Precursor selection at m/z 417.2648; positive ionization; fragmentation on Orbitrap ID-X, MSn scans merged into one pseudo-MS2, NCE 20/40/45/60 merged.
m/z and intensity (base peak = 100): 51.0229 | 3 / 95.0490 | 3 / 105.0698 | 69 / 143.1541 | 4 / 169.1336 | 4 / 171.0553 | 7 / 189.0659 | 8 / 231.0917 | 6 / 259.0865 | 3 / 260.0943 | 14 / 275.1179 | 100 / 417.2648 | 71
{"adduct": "[M+H]+", "formula": "C26H32N4O", "name": "1-{1-[(2-METHYLPHENYL)METHYL]-4-(PYRIDIN-4-YL)-1H-PYRROLE-2-CARBONYL}-4-(2-METHYLPROPYL)PIPERAZINE", "smiles": "Cc1ccccc1Cn1cc(-c2ccncc2)cc1C(=O)N1CCN(CC(C)C)CC1"}
